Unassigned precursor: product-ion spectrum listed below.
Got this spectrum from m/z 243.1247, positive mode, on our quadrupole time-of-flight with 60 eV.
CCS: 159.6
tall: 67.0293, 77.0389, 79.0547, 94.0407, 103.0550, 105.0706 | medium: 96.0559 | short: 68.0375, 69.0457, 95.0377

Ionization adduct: [M+H]+
Composition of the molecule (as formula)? C13H14N4O
Putative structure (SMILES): Nc1nccnc1C(=O)NCCc1ccccc1
So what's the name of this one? 3-amino-N-(2-phenylethyl)pyrazine-2-carboxamide
